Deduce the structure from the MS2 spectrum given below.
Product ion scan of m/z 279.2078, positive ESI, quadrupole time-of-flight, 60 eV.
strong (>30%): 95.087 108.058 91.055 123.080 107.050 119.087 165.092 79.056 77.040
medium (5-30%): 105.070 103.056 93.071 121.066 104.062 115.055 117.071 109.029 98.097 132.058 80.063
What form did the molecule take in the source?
[M+H]+
Theoretical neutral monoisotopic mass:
278.1994
Annotated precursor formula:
C16H27N2O2+
Can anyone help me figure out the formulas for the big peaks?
123.080 C8H11O+, 108.058 C7H8O+, 107.050 C7H7O+, 95.087 C7H11+, 91.055 C7H7+
Assign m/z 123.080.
C8H11O+
What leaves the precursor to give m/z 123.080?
C8H16N2O
Empirical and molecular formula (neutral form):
C16H26N2O2
Note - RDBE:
5
What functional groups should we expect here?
amide; primary amine; piperidine; furan
Deduced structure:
CC(C)(C)c1cc(C(=O)N2CCC(CN)CC2)c(C)o1
